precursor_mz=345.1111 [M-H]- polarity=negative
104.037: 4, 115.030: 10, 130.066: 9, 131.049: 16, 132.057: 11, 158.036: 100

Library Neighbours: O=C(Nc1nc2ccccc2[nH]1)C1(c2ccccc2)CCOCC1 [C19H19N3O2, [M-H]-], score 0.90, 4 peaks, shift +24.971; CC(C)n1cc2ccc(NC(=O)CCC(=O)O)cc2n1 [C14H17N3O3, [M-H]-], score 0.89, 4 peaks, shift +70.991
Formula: C18H14N6O2
Fragments: 130.066 C9H8N-; 115.030 C7H3N2-; 104.037 C6H4N2-
Smiles: Cc1nc(-c2ccco2)ccc1C(=O)Nc1cccc(-n2cnnn2)c1
Instrument: Bruker timsTOF Pro 2
Collision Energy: 40 eV
Ccs: 186.8
